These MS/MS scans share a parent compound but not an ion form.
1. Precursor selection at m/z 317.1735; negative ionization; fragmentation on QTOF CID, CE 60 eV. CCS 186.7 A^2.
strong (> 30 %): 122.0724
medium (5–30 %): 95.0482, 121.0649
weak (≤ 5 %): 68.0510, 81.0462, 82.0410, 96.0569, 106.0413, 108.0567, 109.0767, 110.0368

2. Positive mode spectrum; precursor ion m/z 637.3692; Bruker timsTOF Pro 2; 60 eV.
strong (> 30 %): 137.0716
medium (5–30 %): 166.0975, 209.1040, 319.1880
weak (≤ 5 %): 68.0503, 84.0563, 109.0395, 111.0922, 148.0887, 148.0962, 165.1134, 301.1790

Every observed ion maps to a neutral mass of 318.1808 from 317.1735 as [M-H]-, 318.1810 from 637.3692 as [2M+H]+.
FORMULA	C15H22N6O2
FRAGMENTS	from the [M-H]- precursor, 122.0724 C6H8N3-; 108.0567 C5H6N3-; 106.0413 C5H4N3-; 96.0569 C4H6N3-; 82.0410 C3H4N3-
SMILES	CCn1cc(C(=O)NCC2CCC(c3nc(C)n[nH]3)O2)c(C)n1
